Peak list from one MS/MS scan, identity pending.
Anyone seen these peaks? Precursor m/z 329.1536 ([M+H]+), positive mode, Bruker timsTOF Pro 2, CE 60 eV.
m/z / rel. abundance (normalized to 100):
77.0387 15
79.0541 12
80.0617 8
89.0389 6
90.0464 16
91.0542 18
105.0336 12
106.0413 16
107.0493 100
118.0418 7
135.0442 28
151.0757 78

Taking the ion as [M+H]+, the neutral mass is 329.1536 - 1.0073 = 328.1463 Da.
With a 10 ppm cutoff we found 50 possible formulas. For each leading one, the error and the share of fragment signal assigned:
C14H22FN4O2P -0.4 ppm, 100%
C13H18F2N6O2 +1.2 ppm, 100%
C15H24N2O4S +2.0 ppm, 97%
Coverage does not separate C15H24N2O4S from C13H18F2N6O2; the formula is C15H24N2O4S (+2.0 ppm, RDBE 5).
Explaining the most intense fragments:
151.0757 C9H11O2+, loss of C6H14N2O2S
135.0442 C8H7O2+, loss of C7H18N2O2S
107.0493 C7H7O+, loss of C8H18N2O3S; hydroxybenzyl
91.0542 C7H7+, loss of C8H18N2O4S; benzyl/tropylium
90.0464 C7H6+, loss of C8H19N2O4S
Here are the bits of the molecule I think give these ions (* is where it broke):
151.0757 *Cc1ccc(OC)c(OC)c1
135.0442 *c1ccc(OC)c(OC)c1
Candidate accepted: CNS(=O)(=O)C1CCCN(Cc2ccc(OC)c(OC)c2)C1, C15H24N2O4S.
